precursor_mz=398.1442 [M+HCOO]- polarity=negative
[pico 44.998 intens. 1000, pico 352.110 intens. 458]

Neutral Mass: 353.1463
Formula: C16H18F3N5O
Smiles: FC(F)(F)c1ccc(-n2nnnc2CN2CCOC3(CCC3)C2)cc1
Instrument: Orbitrap ID-X
Collision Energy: NCE 15%
